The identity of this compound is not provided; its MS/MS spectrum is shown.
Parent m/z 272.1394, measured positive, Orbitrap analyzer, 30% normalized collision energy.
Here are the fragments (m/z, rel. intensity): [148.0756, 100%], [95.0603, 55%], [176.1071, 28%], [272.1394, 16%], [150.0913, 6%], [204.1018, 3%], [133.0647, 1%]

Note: [M+H]+ assumed; M = 272.1394 - 1.0073 = 271.1321 Da.
Of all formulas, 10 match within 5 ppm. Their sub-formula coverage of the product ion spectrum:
C15H17N3O2 +0.2 ppm, 100%
C7H19ClFN7O -0.9 ppm, 70%
C8H17N9S -2.4 ppm, 29%
C10H18ClN7 +3.3 ppm, 43%
C12H18FN3O3 -4.0 ppm, 98%
Fragment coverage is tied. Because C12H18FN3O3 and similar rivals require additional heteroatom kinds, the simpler C15H17N3O2 is chosen (+0.2 ppm; RDBE 9).
The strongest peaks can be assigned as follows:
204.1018 C12H14NO2+, loss of C3H4N2
176.1071 C11H14NO+, loss of C4H4N2O
150.0913 C9H12NO+, loss of C6H6N2O
148.0756 C9H10NO+, loss of C6H8N2O
95.0603 C5H7N2+, loss of C10H11NO2
Confirmed: CC(C(=O)N1CCc2ccc(O)cc2C1)n1cccn1 (C15H17N3O2).
